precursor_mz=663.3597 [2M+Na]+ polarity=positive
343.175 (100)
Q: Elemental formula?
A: C16H24N4O3
Q: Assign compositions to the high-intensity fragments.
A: 343.175 C16H24N4NaO3+
Q: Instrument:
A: Bruker timsTOF Pro 2
Q: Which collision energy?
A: 20 eV
Q: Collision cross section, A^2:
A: 246.3
